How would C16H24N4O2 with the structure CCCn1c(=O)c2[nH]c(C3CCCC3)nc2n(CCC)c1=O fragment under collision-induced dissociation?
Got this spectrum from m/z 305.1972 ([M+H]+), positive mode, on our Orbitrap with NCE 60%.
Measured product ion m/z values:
**HIGH** 178.098	221.104	222.088
**MID** 96.081	110.035	196.109	220.145	263.151
